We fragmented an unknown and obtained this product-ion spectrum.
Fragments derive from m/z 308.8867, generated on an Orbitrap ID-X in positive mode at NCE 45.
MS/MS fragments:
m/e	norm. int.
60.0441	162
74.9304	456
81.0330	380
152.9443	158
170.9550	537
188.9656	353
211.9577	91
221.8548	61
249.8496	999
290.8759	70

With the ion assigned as [M+H]+, the free molecule has mass 308.8867 - 1.0073 = 307.8794.
Allowing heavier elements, C7H6Br2N2O2 fits at -0.6 ppm (RDBE 5).
Can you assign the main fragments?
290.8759 C7H5Br2N2O+, loss of water (H2O)
249.8496 C5H2Br2NO+, loss of C2H5NO
221.8548 C4H2Br2N+, loss of C3H5NO2
211.9577 C7H5BrN2O+, loss of BrH2O
188.9656 C5H6BrN2O+, loss of C2HBrO
170.9550 C5H4BrN2+, loss of C2H3BrO2
60.0441 C2H6NO+, loss of C5HBr2NO
Predicted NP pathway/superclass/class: Alkaloids; Histidine alkaloids; Imidazole alkaloids
Reported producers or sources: Agelas dendromorpha, Agelas cervicornis
The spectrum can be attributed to 6,7-dibromo-4-hydroxy-1H,2H,3H,4H-pyrrolo[1,2-a]pyrazin-1-one, C7H6Br2N2O2, OC1CNC(=O)c2cc(Br)c(Br)n21.
